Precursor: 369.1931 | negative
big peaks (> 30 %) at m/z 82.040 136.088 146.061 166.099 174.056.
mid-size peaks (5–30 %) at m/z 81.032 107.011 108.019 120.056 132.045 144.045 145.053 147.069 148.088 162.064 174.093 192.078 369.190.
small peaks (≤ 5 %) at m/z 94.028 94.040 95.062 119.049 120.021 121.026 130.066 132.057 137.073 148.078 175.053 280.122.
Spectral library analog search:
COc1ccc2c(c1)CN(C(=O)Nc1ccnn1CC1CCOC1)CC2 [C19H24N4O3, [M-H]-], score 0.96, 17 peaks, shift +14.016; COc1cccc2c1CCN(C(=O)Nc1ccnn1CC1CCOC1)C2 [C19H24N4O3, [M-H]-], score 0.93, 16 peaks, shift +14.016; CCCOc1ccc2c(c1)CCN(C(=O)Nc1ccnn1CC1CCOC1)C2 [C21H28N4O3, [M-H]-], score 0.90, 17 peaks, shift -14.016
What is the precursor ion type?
[M-H]-
Possible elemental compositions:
C20H26N4O3 (-0.3 ppm), C13H32ClN6O2P (-2.5 ppm), C13H31FN6OS2 (+5.1 ppm), C14H32FN4O2PS (+9.8 ppm); 56 CHNOPSFCl formulas within 10 ppm
Formula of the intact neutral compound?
C20H26N4O3
Key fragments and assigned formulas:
174.056 C10H8NO2-, 166.099 C8H12N3O-, 146.061 C9H8NO-, 136.088 C7H10N3-, 82.040 C3H4N3-
Lost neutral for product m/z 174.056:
C10H17N3O
Give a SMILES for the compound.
c12cc(OCC)ccc1CCN(C(=O)Nc1ccnn1CC1CCOC1)C2
Instrument:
Bruker timsTOF Pro 2
Energy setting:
40 eV
CCS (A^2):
197.8
